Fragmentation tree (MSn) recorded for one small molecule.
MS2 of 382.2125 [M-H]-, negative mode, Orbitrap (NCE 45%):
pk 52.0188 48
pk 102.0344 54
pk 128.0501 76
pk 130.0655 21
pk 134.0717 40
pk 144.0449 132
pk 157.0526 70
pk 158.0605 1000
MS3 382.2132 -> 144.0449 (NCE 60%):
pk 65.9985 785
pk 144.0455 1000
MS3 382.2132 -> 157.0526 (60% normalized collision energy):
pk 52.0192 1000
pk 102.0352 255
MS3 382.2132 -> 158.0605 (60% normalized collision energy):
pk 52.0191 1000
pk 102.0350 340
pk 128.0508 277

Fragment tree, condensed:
C22H28N3O3- -(C13H22N2O2)-> C9H6NO-
C22H28N3O3- -(C12H21N2O2)-> C10H7NO-
C22H28N3O3- -(C12H20N2O2)-> C10H8NO-
formula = C22H29N3O3
smiles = O=C(Cn1ccc(=O)c2ccccc21)NCC1(N2CCOCC2)CCCCC1
